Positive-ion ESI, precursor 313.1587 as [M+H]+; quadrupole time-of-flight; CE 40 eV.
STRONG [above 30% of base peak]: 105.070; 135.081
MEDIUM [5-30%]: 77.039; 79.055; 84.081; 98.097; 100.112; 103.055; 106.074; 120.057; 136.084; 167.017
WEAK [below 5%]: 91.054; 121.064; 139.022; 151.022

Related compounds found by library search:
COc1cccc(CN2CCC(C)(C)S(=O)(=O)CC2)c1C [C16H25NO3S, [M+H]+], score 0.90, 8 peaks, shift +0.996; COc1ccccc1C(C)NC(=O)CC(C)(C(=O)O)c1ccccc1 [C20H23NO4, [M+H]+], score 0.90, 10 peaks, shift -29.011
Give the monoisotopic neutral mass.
312.1508
Formula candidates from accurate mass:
C15H24N2O3S (+2.1 ppm), C13H26FO5P (+4.0 ppm), C11H23F2N4O2P (-4.0 ppm); 35 CHNOPSFCl formulas within 10 ppm
What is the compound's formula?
C15H24N2O3S
Identify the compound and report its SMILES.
COc1ccccc1CCNS(=O)(=O)N1CCCCC1C
State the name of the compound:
N-[2-(2-methoxyphenyl)ethyl]-2-methylpiperidine-1-sulfonamide
